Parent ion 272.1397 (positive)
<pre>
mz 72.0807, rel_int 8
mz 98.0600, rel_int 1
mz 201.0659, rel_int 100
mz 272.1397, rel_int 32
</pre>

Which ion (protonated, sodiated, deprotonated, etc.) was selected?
[M+H]+
Neutral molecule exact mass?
271.1321
Top-ranked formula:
C15H17N3O2
PRECURSOR_FORMULA:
C15H18N3O2+
Fragment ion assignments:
201.0659 C11H9N2O2+; 72.0807 C4H10N+
Give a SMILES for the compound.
O=C(Nc1ccc2nc(OC)ccc2c1)N1CCCC1
MS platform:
Orbitrap ID-X
Which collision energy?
NCE 20
